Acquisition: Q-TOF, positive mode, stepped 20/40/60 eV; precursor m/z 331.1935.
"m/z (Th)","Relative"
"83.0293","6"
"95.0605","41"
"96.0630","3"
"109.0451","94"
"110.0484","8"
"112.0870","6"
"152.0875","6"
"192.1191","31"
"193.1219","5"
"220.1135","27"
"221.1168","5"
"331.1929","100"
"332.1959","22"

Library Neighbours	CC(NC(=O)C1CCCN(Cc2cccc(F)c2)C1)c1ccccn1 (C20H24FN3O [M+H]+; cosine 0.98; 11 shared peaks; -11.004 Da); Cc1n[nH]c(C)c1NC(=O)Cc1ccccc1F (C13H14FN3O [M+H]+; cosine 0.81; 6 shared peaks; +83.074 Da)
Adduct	[M+H]+
Neutral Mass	330.1856
Candidate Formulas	C18H23FN4O (+1.9 ppm), C17H27FO5 (+6.0 ppm), C13H26N6O2S (+7.4 ppm), C12H28ClFN4O3 (+8.6 ppm); 30 CHNOPSFCl formulas within 10 ppm
Formula	C18H23FN4O
Diagnostic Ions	109.0451 = fluorobenzyl
Smiles	Cn1ccnc1CNC(=O)C1CCCN(Cc2cccc(F)c2)C1
Name	1-[(3-fluorophenyl)methyl]-N-[(1-methyl-1H-imidazol-2-yl)methyl]piperidine-3-carboxamide
